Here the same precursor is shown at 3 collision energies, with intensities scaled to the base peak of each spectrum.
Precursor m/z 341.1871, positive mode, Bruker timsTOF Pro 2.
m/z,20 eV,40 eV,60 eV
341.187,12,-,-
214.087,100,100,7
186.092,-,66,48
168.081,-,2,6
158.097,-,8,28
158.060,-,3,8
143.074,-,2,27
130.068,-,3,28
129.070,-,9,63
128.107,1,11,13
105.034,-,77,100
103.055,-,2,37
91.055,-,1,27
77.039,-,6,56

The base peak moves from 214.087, C13H12NO2+, at the lowest energy to 105.034, C7H5O+, at the highest.
Adduct	[M+H]+
Fragments	214.087 C13H12NO2+, 186.092 C12H12NO+, 158.097 C11H12N+, 143.074 C10H9N+, 128.107 C7H14NO+, 105.034 C7H5O+, 91.055 C7H7+, 77.039 C6H5+
Formula	C20H24N2O3
Smiles	c1cccc(-c2cnc(CCCC(=O)N3CCOC4CCCC43)o2)c1
